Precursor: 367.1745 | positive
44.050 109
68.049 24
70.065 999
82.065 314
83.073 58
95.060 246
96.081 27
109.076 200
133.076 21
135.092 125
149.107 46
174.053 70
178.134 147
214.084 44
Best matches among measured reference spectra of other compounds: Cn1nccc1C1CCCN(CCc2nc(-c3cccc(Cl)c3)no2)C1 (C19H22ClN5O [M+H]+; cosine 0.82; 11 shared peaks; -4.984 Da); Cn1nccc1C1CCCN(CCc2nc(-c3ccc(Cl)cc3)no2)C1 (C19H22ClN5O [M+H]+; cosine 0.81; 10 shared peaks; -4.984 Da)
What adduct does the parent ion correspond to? [M+H]+
What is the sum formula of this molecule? C18H21F3N4O
Determine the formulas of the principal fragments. 95.060 C5H7N2+; 82.065 C5H8N+; 70.065 C4H8N+
What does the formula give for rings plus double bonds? 9
functional_groups: amide; tertiary amine; benzene ring; piperidine; pyrazole; trifluoromethyl
Structure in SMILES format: Cn1nccc1C1CCCN(CC(=O)Nc2cccc(C(F)(F)F)c2)C1
Instrument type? Orbitrap ID-X
Energy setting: 60% (normalized)
